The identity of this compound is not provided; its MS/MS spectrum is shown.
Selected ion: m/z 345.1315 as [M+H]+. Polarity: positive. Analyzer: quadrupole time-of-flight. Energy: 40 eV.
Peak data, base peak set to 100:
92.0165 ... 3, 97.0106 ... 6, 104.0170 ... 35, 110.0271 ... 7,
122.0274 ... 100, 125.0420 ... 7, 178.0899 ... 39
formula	C15H24N2O3S2
smiles	CC(Cc1cccs1)NC(=O)N1CCC(C)(C)S(=O)(=O)CC1
